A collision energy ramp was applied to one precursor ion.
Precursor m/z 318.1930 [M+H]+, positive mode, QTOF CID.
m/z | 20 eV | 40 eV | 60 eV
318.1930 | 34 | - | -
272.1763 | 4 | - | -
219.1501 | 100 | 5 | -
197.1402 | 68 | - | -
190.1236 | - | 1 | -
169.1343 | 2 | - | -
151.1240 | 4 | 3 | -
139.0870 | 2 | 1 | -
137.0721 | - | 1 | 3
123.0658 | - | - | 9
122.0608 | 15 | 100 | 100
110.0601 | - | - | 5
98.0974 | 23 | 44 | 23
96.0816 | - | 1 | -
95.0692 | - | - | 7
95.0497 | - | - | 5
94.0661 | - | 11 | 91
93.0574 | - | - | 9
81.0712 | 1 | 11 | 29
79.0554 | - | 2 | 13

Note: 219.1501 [C13H19N2O+] is the top peak at low CE, replaced by 122.0608 [C7H8NO+] once the energy is high.
Q: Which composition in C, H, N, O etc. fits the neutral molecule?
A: C16H23N5O2
Q: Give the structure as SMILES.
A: Cc1ccc(O)c(CNC2CCCCC2n2cc(CO)nn2)n1
